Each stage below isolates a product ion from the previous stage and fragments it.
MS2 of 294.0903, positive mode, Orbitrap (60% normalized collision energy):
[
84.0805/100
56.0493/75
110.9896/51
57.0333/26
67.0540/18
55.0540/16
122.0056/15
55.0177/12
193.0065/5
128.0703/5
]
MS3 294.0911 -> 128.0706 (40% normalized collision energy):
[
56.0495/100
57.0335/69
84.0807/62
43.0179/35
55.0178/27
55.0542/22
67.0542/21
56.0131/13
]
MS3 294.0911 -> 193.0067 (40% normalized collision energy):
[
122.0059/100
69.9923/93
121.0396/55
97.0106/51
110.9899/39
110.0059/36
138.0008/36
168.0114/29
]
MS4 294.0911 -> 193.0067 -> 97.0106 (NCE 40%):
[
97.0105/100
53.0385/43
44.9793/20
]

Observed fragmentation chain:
C13H16N3O3S+ -(C7H6N2OS)-> C6H10NO2+
C13H16N3O3S+ -(C5H11NO)-> C8H5N2O2S+
Precursor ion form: [M+H]+
Empirical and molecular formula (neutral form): C13H15N3O3S
What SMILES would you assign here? O=C(Nc1cc(-c2cccs2)on1)N1CCC(O)CC1
